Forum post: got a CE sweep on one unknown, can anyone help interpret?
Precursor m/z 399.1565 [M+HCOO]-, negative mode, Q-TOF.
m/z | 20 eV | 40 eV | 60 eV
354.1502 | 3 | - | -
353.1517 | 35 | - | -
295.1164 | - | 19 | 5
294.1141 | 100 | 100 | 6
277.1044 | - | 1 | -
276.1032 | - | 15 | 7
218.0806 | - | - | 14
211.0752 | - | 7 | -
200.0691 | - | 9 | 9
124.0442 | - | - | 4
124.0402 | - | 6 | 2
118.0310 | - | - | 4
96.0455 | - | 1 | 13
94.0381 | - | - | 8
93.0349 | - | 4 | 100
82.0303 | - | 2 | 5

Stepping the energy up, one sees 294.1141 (C18H16NO3-) lose its lead to 93.0349 (C6H5O-).
1. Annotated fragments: 353.1517 C20H21N2O4-, 294.1141 C18H16NO3-, 276.1032 C18H14NO2-, 218.0806 C12H12NO3-, 96.0455 C5H6NO-, 93.0349 C6H5O-
2. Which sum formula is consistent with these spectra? C20H22N2O4
3. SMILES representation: NC(=O)CC1(O)CCCN(C(=O)c2cccc(Oc3ccccc3)c2)C1
4. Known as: 2-[3-hydroxy-1-(3-phenoxybenzoyl)piperidin-3-yl]acetamide
